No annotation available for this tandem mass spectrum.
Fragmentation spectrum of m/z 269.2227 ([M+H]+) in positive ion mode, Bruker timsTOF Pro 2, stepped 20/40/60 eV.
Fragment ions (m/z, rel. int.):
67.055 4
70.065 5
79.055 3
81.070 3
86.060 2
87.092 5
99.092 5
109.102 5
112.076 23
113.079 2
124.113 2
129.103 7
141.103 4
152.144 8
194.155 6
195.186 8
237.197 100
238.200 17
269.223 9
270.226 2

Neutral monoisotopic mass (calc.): 268.2151. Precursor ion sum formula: C15H29N2O2+. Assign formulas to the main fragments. 237.197 C14H25N2O+, 152.144 C10H18N+, 112.076 C6H10NO+. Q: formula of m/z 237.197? C14H25N2O+. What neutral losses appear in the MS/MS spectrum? CH4O (methanol) to 237.197. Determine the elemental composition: C15H28N2O2. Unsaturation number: 3. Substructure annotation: amide, methoxy, tertiary amine, piperazine. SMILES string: COC1(CN2CCN(C(C)=O)CC2)CCCCCC1.
